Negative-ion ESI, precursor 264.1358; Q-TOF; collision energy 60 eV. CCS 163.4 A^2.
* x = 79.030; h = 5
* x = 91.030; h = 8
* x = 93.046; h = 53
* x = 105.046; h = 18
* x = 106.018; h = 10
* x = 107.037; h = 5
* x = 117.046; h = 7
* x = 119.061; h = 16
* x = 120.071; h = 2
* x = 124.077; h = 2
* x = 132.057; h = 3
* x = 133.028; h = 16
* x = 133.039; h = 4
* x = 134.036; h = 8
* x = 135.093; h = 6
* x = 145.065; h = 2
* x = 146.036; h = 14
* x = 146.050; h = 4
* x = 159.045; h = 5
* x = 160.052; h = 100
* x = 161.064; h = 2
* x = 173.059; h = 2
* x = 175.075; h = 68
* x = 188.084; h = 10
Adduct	[M-H]-
Candidate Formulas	C13H19N3O3 (+1.6 ppm), C11H24NO4P (-4.6 ppm), C11H16FN7 (-7.7 ppm); 10 CHNOPSFCl formulas within 10 ppm
Formula	C13H19N3O3
Smiles	c1(C(=O)N(CCC)CC(=O)O)cncnc1C(C)C
Name	2-{1-[4-(propan-2-yl)pyrimidin-5-yl]-N-propylformamido}acetic acid
